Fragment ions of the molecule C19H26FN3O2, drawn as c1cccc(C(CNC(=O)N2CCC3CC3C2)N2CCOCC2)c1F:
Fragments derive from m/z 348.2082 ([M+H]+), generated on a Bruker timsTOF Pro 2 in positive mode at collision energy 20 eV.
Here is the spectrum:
strong (>30%): 261.1406 [C15H18FN2O+] 348.2087 [C19H27FN3O2+]
medium (5-30%): 124.0762 [C7H10NO+] 251.1198 [C13H16FN2O2+]
weak (<5%): 98.0966 [C6H12N+]
CCS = 182.8
